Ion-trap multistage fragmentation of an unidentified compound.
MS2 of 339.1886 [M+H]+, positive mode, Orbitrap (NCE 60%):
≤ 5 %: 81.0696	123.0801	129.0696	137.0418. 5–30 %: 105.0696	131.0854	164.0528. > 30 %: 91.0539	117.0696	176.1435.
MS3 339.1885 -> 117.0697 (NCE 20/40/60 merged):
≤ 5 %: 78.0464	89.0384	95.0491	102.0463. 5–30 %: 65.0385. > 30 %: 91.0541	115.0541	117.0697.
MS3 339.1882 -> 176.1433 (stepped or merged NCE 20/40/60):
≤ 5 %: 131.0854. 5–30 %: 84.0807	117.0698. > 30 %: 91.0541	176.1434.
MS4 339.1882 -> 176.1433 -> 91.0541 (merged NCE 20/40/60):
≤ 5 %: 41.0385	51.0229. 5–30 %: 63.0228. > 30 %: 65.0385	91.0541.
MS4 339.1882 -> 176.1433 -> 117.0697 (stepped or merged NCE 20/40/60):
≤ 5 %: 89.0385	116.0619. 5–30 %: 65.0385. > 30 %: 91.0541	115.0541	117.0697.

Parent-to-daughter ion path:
C21H27N2S+ -(C12H18N2S)-> C9H9+
C21H27N2S+ -(C9H9NS)-> C12H18N+ -(C5H11N)-> C7H7+
C21H27N2S+ -(C9H9NS)-> C12H18N+ -(C3H9N)-> C9H9+
FORMULA: C21H26N2S
SMILES: Cc1cc(C)cc(NC(=S)N2CCC(Cc3ccccc3)CC2)c1
